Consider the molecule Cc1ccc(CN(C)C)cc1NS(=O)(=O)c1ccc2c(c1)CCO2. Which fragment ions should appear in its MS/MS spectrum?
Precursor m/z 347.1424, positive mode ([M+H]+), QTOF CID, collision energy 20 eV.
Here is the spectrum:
>30% | 347.143 [C18H23N2O3S+] / 302.085 [C16H16NO3S+] / 121.089 [C8H11N+] / 120.081 [C8H10N+]
5-30% | 238.123
<5% | 183.012 [C8H7O3S+] / 137.084 / 136.076
